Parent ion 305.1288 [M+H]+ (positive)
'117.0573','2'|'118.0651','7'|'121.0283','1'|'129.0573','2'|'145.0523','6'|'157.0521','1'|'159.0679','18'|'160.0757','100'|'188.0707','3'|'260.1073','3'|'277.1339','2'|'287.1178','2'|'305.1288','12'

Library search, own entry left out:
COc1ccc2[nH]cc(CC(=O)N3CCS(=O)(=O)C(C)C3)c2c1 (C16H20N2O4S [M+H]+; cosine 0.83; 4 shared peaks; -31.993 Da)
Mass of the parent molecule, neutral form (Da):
304.1212
Which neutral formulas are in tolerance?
C13H21ClF4O (-0.6 ppm), C19H16N2O2 (+1.1 ppm), C14H19F3N2S (-1.9 ppm), C16H20ClF3 (+3.2 ppm); 22 CHNOPSFCl formulas within 5 ppm
Provide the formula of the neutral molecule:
C19H16N2O2
Report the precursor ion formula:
C19H17N2O2+
Compound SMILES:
COc1ccc2nccc(C(=O)N3Cc4ccccc4C3)c2c1
MS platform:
Orbitrap ID-X
Energy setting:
NCE 45%
